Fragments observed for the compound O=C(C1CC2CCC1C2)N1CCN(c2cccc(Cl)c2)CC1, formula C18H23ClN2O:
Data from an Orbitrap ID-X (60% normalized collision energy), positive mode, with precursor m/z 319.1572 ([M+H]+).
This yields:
{"peakList": [[95.085, 100, "C7H11+"], [197.084, 11, "C10H14ClN2+"], [154.041, 9, "C8H9ClN+"], [67.054, 7, "C5H7+"]]}
